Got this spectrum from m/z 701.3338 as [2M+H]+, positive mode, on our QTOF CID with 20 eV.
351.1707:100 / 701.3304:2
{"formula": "C21H22N2O3"}
